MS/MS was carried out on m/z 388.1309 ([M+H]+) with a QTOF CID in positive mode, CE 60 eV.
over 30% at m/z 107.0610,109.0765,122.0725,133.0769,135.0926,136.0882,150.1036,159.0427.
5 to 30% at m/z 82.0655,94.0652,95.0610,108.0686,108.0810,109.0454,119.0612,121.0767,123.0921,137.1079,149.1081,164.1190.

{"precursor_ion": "C17H21F3N3O2S+", "formula": "C17H20F3N3O2S", "rdbe": "8", "groups": "sulfonamide; benzene ring; pyrazole; trifluoromethyl", "smiles": "CN(C1CCCc2c1cnn2C)S(=O)(=O)Cc1cccc(C(F)(F)F)c1"}
